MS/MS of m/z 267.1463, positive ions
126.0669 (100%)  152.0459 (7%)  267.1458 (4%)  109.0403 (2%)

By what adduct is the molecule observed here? [M+H]+. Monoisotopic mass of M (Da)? 266.1379. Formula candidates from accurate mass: C11H23ClN2O3 (-2.6 ppm), C12H18N4O3 (+4.3 ppm), C10H15FN8 (-5.1 ppm); 12 CHNOPSFCl formulas within 10 ppm. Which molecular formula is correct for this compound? C12H18N4O3. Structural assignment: COc1nccc(NC(=O)NCC2CCOCC2)n1. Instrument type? Bruker timsTOF Pro 2. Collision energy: 20 eV.
